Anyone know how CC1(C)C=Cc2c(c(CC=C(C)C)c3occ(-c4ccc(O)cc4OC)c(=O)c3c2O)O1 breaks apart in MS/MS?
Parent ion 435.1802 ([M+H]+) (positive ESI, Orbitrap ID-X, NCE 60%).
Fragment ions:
mass|int|label
135.0805|100|
213.0549|98|C13H9O3+
231.0655|87|
189.0184|72|
159.0441|50|
189.0548|37|
361.1069|33|C22H17O5+
117.0699|32|
343.0965|31|C22H15O4+
185.0600|23|
346.0834|23|C21H14O5+
163.0755|19|
157.0647|18|
203.0705|16|
207.0289|16|
121.0648|14|
